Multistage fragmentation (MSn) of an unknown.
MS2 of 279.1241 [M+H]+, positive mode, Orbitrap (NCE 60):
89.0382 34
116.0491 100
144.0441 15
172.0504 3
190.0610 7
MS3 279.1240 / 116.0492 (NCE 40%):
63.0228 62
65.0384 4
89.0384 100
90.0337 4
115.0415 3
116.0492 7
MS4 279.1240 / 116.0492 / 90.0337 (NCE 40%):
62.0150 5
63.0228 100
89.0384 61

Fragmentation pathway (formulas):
C16H15N4O+, minus C8H9N3O gives C8H6N+, minus C2H2 gives C6H4N+
- State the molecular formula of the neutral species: C16H14N4O
- Identify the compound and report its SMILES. c1ccc(CNC(=O)c2cc(-c3ccncc3)n[nH]2)cc1
